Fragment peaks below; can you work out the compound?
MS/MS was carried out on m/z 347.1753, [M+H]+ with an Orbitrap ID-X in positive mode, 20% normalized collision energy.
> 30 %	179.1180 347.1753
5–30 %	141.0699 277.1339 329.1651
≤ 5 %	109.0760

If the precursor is [M+H]+, then M = 347.1753 - 1.0073 = 346.1680 Da.
My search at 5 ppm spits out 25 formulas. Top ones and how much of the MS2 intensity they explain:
C22H22N2O2 -0.3 ppm, 100%
C17H23ClN6 +2.2 ppm, 93%
C9H21F3N8O3 -2.4 ppm, 97%
C19H23FN2O3 -3.6 ppm, 90%
C15H19FN8O +4.2 ppm, 93%
We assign C22H22N2O2, which fits the MS/MS peaks best (-0.3 ppm; RDBE = 13).
Major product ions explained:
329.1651 C22H21N2O+, loss of water (H2O)
277.1339 C18H17N2O+, loss of C4H6O
179.1180 C10H15N2O+, loss of C12H8O
141.0699 C11H9+, loss of C11H14N2O2
Compound: CC(C)C(=O)Nc1cccc(NC(=O)Cc2cccc3ccccc23)c1; Formula: C22H22N2O2
